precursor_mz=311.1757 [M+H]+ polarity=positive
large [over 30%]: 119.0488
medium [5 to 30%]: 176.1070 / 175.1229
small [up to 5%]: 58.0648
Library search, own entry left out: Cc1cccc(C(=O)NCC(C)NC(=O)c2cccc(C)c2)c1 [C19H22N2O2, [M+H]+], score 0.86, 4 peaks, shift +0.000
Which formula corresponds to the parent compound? C19H22N2O2
Which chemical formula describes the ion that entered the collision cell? C19H23N2O2+
Any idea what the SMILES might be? Cc1ccccc1C(=O)NCC(C)NC(=O)c1ccccc1C
Instrument: Orbitrap ID-X
Which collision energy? 30% (normalized)
